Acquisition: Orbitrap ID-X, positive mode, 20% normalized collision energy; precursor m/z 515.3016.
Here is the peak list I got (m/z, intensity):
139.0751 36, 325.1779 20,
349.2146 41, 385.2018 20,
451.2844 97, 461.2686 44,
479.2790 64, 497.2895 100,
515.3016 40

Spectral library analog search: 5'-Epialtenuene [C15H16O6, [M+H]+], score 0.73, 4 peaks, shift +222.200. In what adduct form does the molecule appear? [M+H-H2O]+. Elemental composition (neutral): C30H44O8. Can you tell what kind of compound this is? Prenol lipids. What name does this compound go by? Ganoderic Acid G. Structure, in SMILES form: CC(CC(=O)CC(C)C1CC(=O)C2(C)C3=C(C(=O)C(O)C12C)C1(C)CCC(O)C(C)(C)C1CC3O)C(=O)O. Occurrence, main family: Ganodermataceae.
